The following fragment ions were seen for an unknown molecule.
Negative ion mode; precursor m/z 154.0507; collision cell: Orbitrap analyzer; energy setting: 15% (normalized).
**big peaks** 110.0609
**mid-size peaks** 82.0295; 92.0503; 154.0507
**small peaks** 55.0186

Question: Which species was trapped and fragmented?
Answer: [M-H]-
Question: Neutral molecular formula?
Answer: C7H9NO3
Question: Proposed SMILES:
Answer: CCc1noc(C)c1C(=O)O
